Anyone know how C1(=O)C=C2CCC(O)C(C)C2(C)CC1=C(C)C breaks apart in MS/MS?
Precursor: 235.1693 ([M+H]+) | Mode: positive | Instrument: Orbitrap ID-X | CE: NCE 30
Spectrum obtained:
69.070  124 C5H9+
81.070  136 C6H9+
95.086  1000 C7H11+
97.065  120 C6H9O+
105.070  91 C8H9+
119.086  126 C9H11+
123.080  756 C8H11O+
133.101  136 C10H13+
135.081  153 C9H11O+
137.096  409 C9H13O+
147.081  402 C10H11O+
147.117  96 C11H15+
149.096  144 C10H13O+
161.096  480 C11H13O+
163.112  191 C11H15O+
175.112  336 C12H15O+
189.164  211 C14H21+
199.148  141 C15H19+
217.159  652 C15H21O+
235.170  553 C15H23O2+
